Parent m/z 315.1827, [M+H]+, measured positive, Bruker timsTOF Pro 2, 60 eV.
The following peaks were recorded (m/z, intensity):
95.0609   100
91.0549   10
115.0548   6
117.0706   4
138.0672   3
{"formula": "C17H22N4O2", "smiles": "Cn1ccnc1CNC(=O)N1CCOC(Cc2ccccc2)C1"}
